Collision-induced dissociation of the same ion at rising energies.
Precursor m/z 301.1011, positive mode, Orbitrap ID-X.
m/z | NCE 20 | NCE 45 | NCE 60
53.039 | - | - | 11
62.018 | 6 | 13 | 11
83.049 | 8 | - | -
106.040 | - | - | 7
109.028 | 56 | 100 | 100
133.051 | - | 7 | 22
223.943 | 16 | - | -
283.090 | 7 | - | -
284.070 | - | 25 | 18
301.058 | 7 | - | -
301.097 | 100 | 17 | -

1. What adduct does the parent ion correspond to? [M+H]+
2. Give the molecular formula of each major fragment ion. 109.028 C6H5O2+; 53.039 C4H5+
3. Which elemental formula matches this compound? C16H16N2O2S
4. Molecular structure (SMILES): Cc1ccc(C(=O)Nc2sc3c(c2C#N)CCC(C)C3)o1
